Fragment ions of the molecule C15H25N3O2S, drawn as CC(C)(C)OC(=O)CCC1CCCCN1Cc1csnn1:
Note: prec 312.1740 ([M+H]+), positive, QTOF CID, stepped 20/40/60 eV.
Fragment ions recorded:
256.1124 = 100 "C11H18N3O2S+"
140.1076 = 24 "C8H14NO+"
70.9950 = 16
158.1180 = 13 "C8H16NO2+"
170.1182 = 13 "C9H16NO2+"
228.1059 = 7
258.1094 = 6
138.0917 = 6 "C8H12NO+"
CCS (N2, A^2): 172.8
